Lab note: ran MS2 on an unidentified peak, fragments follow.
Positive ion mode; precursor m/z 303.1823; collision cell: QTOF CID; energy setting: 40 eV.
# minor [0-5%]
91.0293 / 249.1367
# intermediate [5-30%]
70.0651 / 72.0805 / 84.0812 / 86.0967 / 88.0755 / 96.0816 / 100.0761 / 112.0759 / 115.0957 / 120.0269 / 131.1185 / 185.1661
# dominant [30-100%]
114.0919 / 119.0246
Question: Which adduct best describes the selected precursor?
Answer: [M+H]+
Question: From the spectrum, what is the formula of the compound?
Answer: C16H22N4O2
Question: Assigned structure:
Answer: CN1CCOC(CN(CC2CC2)C(=O)c2c[nH]c(C#N)c2)C1
